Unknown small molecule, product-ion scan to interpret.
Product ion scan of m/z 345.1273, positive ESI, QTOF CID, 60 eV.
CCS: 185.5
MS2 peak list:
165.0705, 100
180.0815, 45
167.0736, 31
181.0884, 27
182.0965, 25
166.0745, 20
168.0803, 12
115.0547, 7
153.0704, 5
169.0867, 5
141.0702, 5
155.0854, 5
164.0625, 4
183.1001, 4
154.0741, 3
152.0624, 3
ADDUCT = [M+H]+
FORMULA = C18H20N2O3S
SMILES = O=C(CNc1ccccc1-c1ccccc1)NC1CCS(=O)(=O)C1
NAME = 2-({[1,1'-biphenyl]-2-yl}amino)-N-(1,1-dioxo-1lambda6-thiolan-3-yl)acetamide
